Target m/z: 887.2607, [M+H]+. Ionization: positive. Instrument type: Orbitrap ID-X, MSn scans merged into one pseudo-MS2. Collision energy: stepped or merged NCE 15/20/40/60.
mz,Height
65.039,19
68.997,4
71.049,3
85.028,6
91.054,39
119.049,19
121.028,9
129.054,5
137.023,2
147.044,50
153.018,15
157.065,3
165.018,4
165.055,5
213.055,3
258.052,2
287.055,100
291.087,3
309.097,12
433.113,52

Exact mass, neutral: 886.2532. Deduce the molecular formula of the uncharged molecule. C42H46O21. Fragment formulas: 433.113 C21H21O10+; 147.044 C9H7O2+; 91.054 C7H7+. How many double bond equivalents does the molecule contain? 20. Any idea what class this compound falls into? Flavonoids / Flavonoid glycosides. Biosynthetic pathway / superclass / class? Shikimates and Phenylpropanoids / Flavonoids / Flavonols. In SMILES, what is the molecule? CC1OC(OCC2OC(Oc3c(-c4ccc(O)cc4)oc4cc(OC5OC(C)C(O)C(O)C5O)cc(O)c4c3=O)C(O)C(O)C2OC(=O)C=Cc2ccc(O)cc2)C(O)C(O)C1O. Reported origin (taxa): Eustoma exaltatum.
